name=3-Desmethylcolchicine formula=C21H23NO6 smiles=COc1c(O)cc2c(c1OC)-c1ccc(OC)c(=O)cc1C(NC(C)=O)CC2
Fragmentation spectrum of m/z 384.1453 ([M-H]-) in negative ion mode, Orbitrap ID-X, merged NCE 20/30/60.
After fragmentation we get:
**big peaks (above 30% of base peak)** 384.144 / 354.097 / 369.120 / 280.037
**mid-size peaks (5-30%)** 339.073 / 252.041 / 311.079 / 269.032 / 58.029 / 296.056 / 224.047 / 283.047 / 251.033 / 284.055 / 241.037
**small peaks (below 5%)** 295.059
